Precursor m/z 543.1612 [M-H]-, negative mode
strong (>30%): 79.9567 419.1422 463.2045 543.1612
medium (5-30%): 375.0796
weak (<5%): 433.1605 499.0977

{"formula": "C27H33N2O6S2+", "diagnostic_ions": "79.9567 = SO3 radical anion", "smiles": "CCN(CC)c1ccc(C(=C2C=CC(=[N+](CC)CC)C=C2)c2cc(S(=O)(=O)O)ccc2S(=O)(=O)O)cc1", "instrument": "Orbitrap ID-X", "collision_energy": "NCE 20/45/60 merged"}
